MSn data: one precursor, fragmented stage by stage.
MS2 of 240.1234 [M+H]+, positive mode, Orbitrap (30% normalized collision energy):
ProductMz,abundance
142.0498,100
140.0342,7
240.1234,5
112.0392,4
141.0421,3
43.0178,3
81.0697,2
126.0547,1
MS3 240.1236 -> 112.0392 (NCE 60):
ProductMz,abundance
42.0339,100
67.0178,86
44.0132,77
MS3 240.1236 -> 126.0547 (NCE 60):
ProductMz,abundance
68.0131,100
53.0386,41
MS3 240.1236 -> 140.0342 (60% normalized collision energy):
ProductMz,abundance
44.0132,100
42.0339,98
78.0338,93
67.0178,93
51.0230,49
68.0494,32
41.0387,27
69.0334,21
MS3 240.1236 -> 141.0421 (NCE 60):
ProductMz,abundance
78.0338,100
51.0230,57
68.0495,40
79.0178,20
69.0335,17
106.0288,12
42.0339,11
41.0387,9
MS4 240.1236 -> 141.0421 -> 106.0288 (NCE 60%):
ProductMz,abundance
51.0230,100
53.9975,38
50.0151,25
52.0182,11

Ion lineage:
C12H18NO4+ -(C7H12O2)-> C5H6NO2+
C12H18NO4+ -(C6H10O2)-> C6H8NO2+
C12H18NO4+ -(C6H12O)-> C6H6NO3+
C12H18NO4+ -(C6H11O)-> C6H7NO3+ -(H3O2)-> C6H4NO+
{"formula": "C12H17NO4", "name": "Dihydroisoflavipucine", "smiles": "Cc1cc2c(c(=O)[nH]1)OC(C(O)CC(C)C)O2"}
